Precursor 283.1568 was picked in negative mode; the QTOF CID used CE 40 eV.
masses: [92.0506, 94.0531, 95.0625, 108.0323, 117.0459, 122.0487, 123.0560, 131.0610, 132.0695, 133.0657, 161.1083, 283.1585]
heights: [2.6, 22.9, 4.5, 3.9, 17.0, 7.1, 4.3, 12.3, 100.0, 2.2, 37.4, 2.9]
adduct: [M-H]-
formula: C16H20N4O
smiles: CCc1nc(C(=O)N2CCN(CC)c3ccccc32)c[nH]1
